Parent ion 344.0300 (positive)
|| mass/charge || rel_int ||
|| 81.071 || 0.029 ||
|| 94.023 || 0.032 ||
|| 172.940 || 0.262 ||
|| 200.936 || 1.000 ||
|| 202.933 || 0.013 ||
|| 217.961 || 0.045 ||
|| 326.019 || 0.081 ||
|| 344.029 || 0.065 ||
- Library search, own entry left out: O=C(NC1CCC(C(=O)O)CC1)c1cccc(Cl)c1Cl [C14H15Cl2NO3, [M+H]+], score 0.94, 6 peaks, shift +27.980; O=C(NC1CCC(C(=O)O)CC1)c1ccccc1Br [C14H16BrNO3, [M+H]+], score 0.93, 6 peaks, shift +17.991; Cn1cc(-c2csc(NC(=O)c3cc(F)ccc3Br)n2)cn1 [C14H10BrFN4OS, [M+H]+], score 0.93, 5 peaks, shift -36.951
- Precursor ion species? [M+H]+
- Neutral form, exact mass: 343.0219
- Molecular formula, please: C14H15BrFNO3
- Formula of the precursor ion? C14H16BrFNO3+
- Neutral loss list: H2O (water) to 326.019
- What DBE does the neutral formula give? 7
- Identify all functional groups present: carboxylic acid, amide, benzene ring, aryl fluoride, aryl bromide
- Library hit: 4-(3-bromo-4-fluorobenzamido)cyclohexane-1-carboxylic acid
- Suggested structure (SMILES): O=C(NC1CCC(C(=O)O)CC1)c1ccc(F)c(Br)c1
- Instrument: Bruker timsTOF Pro 2
- Energy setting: 20/40/60 eV combined
- CCS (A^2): 169.2
